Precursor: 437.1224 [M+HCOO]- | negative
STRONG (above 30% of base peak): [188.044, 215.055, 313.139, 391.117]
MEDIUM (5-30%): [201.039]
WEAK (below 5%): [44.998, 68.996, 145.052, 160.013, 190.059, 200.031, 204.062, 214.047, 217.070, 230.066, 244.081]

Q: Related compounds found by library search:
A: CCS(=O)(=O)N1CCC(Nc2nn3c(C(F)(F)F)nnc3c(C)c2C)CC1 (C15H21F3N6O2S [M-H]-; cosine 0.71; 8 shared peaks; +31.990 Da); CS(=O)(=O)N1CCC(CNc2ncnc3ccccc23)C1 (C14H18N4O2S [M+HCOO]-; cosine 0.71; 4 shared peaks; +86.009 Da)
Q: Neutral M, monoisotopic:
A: 392.1242
Q: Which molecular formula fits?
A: C14H19F3N6O2S
Q: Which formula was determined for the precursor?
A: C15H20F3N6O4S-
Q: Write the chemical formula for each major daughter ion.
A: 391.117 C14H18F3N6O2S-; 313.139 C13H16F3N6-
Q: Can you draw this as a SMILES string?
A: Cc1c(NCC2CCCN2S(C)(=O)=O)nn2c(C(F)(F)F)nnc2c1C
Q: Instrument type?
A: Orbitrap ID-X, MSn scans merged into one pseudo-MS2
Q: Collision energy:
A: merged NCE 15/20/40/60
